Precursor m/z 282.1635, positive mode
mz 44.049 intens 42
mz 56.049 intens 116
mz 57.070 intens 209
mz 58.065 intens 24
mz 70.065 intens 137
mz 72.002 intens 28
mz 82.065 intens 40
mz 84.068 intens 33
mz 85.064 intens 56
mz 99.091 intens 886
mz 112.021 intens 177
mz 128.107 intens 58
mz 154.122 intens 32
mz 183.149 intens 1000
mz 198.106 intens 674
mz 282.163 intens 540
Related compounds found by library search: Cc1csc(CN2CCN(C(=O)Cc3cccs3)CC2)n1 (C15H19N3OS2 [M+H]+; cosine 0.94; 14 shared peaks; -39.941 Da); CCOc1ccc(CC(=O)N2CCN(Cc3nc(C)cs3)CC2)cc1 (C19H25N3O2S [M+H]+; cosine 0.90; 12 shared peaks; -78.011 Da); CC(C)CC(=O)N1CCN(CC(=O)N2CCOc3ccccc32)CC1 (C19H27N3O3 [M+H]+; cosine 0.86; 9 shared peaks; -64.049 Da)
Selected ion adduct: [M+H]+
Which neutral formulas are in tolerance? C14H23N3OS (+0.1 ppm), C13H25ClFNO2 (+1.6 ppm), C12H25FNO3P (+2.2 ppm), C11H24FN3O2S (-3.9 ppm), C9H18F3N7 (-4.8 ppm); 6 CHNOPSFCl formulas within 5 ppm
Molecular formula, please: C14H23N3OS
Top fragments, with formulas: 198.106 C9H16N3S+, 183.149 C10H19N2O+, 99.091 C5H11N2+
Are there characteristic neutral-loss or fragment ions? 57.070 = butyl cation
SMILES: CCCCC(=O)N1CCN(Cc2nc(C)cs2)CC1
Which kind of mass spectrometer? Orbitrap ID-X
CE: NCE 20/30/60 merged
